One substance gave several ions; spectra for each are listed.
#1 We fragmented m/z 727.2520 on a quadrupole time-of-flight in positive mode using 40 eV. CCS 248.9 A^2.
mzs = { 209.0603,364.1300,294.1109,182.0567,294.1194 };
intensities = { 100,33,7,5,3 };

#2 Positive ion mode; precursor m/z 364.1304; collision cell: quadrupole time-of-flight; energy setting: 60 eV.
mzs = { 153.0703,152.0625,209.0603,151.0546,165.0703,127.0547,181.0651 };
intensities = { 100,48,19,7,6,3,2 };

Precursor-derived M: 363.1224 from 727.2520 as [2M+H]+; 363.1231 from 364.1304 as [M+H]+.
Q: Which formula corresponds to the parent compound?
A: C20H17N3O4
Q: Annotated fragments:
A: from the [2M+H]+ precursor, 364.1300 C20H18N3O4+, 294.1109 C18H16NO3+, 209.0603 C14H9O2+, 182.0567 C7H8N3O3+
Q: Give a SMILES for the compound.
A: Cc1c(C(=O)N2CCOCC2c2ncon2)oc2c1ccc1ccccc12
